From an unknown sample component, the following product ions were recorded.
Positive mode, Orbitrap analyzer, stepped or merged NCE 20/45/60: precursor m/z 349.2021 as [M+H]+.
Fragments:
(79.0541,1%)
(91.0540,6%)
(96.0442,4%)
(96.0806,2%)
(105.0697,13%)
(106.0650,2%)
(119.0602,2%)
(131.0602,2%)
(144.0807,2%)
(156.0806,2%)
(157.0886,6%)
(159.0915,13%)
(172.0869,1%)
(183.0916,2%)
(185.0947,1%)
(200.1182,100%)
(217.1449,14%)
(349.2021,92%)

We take [M+H]+, so the intact neutral weighs 349.2021 - 1.0073 = 348.1948 Da.
Candidates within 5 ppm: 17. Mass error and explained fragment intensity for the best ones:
C21H24N4O -0.5 ppm, 100%
C11H22F2N10O +0.6 ppm, 81%
C18H25FN4O2 -3.8 ppm, 100%
C14H21FN10 +3.9 ppm, 98%
C9H27F2N8O2P -4.1 ppm, 78%
Rather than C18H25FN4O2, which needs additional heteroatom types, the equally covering C21H24N4O is selected (-0.5 ppm, RDBE 12).
Fragment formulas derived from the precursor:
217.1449 C12H17N4+, loss of C9H8O
200.1182 C12H14N3+, loss of C9H11NO
157.0886 C11H11N+, loss of C10H14N3O
105.0697 C8H9+, loss of C13H16N4O
96.0442 C5H6NO+, loss of C16H19N3
91.0540 C7H7+, loss of C14H18N4O; benzyl/tropylium
Each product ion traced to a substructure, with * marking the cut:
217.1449 *NCCc1c(C)nn(-c2ccccn2)c1C
200.1182 *CCc1c(C)nn(-c2ccccn2)c1C
105.0697 *CCc1ccccc1
96.0442 *CCNC(=O)CC*
Match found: C21H24N4O / Cc1nn(-c2ccccn2)c(C)c1CCNC(=O)CCc1ccccc1
